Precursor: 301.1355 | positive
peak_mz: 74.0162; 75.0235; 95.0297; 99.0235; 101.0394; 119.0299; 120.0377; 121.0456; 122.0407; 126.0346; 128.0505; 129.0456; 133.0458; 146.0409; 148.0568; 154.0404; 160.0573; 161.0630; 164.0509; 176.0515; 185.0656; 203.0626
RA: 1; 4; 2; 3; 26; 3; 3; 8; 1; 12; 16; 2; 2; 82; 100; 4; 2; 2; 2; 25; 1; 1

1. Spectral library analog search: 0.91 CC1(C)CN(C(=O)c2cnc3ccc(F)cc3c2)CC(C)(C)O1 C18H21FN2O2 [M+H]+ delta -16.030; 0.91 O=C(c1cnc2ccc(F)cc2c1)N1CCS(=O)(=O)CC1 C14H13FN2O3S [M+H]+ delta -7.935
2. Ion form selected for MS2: [M+H]+
3. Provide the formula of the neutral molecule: C17H17FN2O2
4. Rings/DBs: 10
5. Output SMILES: O=C(c1cnc2ccc(F)cc2c1)N1CCOC(C2CC2)C1
6. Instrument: Bruker timsTOF Pro 2
7. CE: 60 eV
8. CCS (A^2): 174.9
